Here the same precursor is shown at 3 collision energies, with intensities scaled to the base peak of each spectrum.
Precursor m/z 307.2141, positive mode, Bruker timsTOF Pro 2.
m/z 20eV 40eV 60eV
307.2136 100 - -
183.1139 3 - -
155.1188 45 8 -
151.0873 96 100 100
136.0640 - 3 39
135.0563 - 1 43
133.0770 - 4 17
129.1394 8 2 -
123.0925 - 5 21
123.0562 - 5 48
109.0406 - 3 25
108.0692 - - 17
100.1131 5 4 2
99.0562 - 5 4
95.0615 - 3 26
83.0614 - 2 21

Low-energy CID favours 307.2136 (C16H27N4O2+), whereas high-energy CID favours 151.0873 (C8H11N2O+).
ADDUCT	[M+H]+
FRAGMENTS	155.1188 C8H15N2O+; 151.0873 C8H11N2O+; 136.0640 C7H8N2O+; 135.0563 C7H7N2O+; 133.0770 C8H9N2+; 123.0925 C7H11N2+; 123.0562 C6H7N2O+; 109.0406 C5H5N2O+
FORMULA	C16H26N4O2
SMILES	Cc1n[nH]c(C(C)C)c1C(=O)N1CCN(CC(C)C)C(=O)C1
NAME	4-[3-methyl-5-(propan-2-yl)-1H-pyrazole-4-carbonyl]-1-(2-methylpropyl)piperazin-2-one
